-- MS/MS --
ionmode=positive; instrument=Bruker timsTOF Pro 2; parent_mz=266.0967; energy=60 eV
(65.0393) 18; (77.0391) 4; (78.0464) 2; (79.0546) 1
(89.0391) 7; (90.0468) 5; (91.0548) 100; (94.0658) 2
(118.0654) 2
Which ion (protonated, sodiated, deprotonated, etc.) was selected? [M+H]+. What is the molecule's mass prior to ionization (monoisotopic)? 265.0885. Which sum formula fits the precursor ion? C12H16N3O2S+. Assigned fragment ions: 91.0548 C7H7+, 90.0468 C7H6+, 89.0391 C7H5+, 77.0391 C6H5+. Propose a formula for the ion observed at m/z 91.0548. C7H7+. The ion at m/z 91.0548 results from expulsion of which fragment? C5H9N3O2S. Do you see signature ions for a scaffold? 91.0548 = benzyl/tropylium; 77.0391 = phenyl. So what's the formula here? C12H15N3O2S. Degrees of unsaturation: 7. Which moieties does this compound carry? sulfonamide; benzene ring; pyrazole. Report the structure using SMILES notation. CN(C)S(=O)(=O)c1cccc(Cn2cccn2)c1.
